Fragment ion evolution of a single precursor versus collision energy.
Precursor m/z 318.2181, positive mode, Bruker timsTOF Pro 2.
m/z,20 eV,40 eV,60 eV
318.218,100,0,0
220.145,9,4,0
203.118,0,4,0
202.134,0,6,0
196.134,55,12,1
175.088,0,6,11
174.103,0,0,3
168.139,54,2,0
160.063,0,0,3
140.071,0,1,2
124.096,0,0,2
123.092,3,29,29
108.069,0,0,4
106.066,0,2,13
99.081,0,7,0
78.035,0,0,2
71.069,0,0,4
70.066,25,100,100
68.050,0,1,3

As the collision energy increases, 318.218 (C18H28N3O2+) gives way to 70.066 (C4H8N+) as the dominant ion.
Question: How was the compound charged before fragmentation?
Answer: [M+H]+
Question: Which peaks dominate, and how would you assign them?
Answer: 196.134 C11H18NO2+; 175.088 C10H11N2O+; 168.139 C10H18NO+; 123.092 C7H11N2+; 106.066 C7H8N+; 70.066 C4H8N+
Question: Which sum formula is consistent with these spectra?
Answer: C18H27N3O2
Question: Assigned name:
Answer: 1-(3,3-dimethylbutanoyl)-N-(3-ethylpyridin-2-yl)pyrrolidine-2-carboxamide
Question: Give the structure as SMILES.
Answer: CCc1cccnc1NC(=O)C1CCCN1C(=O)CC(C)(C)C
